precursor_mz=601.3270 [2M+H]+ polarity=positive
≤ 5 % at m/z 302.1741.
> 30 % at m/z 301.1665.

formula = C16H20N4O2
fragments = 301.1665 C16H21N4O2+
instrument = Bruker timsTOF Pro 2
collision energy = 20 eV
ccs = 225.2
